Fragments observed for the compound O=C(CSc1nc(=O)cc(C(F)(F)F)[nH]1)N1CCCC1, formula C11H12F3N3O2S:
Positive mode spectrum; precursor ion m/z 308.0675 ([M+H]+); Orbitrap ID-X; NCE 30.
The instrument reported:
>30%: [236.9941, 72.0806]
5-30%: [208.9992, 196.9990, 150.0161]
<5%: [308.0666, 98.0599]
